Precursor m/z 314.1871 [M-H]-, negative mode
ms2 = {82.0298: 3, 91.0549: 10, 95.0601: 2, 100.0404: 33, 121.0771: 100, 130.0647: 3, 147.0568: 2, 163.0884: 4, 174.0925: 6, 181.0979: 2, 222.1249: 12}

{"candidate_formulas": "C18H25N3O2 (-1.0 ppm), C10H27ClFN7O (-1.9 ppm), C16H24F3N3 (+6.8 ppm); 18 CHNOPSFCl formulas within 10 ppm", "formula": "C18H25N3O2", "fragments": "222.1249 C11H16N3O2-, 174.0925 C11H12NO-, 121.0771 C7H9N2-, 100.0404 C4H6NO2-, 91.0549 C7H7-", "smiles": "Cc1n[nH]c(C)c1C(C)CC(=O)NCC(O)Cc1ccccc1", "instrument": "Bruker timsTOF Pro 2", "collision_energy": "40 eV", "ccs": "175.3"}
